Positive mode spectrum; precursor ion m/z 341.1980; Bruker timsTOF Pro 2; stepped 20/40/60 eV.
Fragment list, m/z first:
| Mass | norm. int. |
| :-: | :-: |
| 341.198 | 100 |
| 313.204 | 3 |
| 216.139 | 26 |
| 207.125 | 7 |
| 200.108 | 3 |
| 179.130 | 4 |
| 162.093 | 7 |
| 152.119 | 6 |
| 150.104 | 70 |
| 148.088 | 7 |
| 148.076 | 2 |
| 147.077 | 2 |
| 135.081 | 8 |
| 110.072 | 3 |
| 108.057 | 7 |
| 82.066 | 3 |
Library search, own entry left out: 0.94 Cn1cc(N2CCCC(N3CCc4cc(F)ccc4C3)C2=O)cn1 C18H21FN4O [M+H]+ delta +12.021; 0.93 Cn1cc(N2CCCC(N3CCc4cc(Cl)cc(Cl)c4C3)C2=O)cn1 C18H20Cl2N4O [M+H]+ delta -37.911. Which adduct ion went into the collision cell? [M+H]+. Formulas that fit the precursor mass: C10H26FN8O2P (+2.0 ppm), C19H24N4O2 (+2.3 ppm), C9H25FN10OS (-3.0 ppm), C16H34ClO3P (-7.9 ppm); 37 CHNOPSFCl formulas within 10 ppm. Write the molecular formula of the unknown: C19H24N4O2. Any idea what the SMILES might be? COc1ccc2c(c1)CN(C1CCCN(c3cnn(C)c3)C1=O)CC2. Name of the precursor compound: 3-(7-methoxy-1,2,3,4-tetrahydroisoquinolin-2-yl)-1-(1-methyl-1H-pyrazol-4-yl)piperidin-2-one.
